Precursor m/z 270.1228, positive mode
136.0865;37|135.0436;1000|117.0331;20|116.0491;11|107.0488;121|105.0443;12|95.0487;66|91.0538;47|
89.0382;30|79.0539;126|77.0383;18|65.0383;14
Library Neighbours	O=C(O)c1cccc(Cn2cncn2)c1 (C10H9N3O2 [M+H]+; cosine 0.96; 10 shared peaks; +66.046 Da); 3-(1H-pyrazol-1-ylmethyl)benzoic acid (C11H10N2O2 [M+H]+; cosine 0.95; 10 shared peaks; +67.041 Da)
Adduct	[M+H]+
Candidate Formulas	C12H19ClF3N (-1.1 ppm), C15H15N3O2 (-3.4 ppm), C9H20ClN3O4 (+4.8 ppm); 9 CHNOPSFCl formulas within 5 ppm
Formula	C15H15N3O2
Precursor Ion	C15H16N3O2+
Fragments	135.0436 C8H7O2+, 107.0488 C7H7O+, 79.0539 C6H7+
Smiles	O=C(O)c1cccc(CNc2ncnc3c2CCC3)c1
Instrument	Orbitrap ID-X
Collision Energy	NCE 60
